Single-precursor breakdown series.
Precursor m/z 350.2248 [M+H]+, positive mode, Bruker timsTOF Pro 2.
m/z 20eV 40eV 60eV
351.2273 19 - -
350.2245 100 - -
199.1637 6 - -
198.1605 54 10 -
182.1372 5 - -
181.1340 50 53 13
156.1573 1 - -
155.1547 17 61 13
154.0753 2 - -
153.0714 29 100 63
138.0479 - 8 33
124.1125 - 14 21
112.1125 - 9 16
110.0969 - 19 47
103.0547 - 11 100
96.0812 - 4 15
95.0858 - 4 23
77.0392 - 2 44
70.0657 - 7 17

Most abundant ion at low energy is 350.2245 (C19H29FN3O2+); at high energy it is 103.0547 (C8H7+).
- Propose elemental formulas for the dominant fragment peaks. 198.1605 C10H20N3O+; 181.1340 C10H17N2O+; 155.1547 C9H19N2+; 153.0714 C9H10FO+; 124.1125 C8H14N+; 112.1125 C7H14N+; 110.0969 C7H12N+; 103.0547 C8H7+
- Give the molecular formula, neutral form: C19H28FN3O2
- Elucidated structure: COc1cccc(F)c1C(C)NC(=O)N1CCCC2CN(C)CCC21
